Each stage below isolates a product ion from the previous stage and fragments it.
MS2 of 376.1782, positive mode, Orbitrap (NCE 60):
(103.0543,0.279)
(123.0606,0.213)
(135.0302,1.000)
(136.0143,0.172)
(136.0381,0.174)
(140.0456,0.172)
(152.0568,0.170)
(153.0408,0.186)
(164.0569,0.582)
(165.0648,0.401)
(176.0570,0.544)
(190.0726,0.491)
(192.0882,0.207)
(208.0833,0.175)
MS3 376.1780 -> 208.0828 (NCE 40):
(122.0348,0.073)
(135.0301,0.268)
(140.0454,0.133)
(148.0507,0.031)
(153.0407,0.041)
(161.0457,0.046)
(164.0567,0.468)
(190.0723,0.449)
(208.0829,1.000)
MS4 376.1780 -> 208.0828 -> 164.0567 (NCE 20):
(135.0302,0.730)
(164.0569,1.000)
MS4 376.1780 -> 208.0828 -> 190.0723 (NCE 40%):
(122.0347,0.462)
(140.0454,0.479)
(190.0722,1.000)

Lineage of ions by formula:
C18H23FN5O3+ -(C10H13FO)-> C8H10N5O2+ -(C2H4O)-> C6H6N5O+
C18H23FN5O3+ -(C10H13FO)-> C8H10N5O2+ -(H2O)-> C8H8N5O+
- PRECURSOR_TYPE: [M+H]+
- Formula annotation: C18H22FN5O3
- SMILES: CC(C)(C)n1ncc2c(=O)[nH]c(NCC(O)COc3ccc(F)cc3)nc21
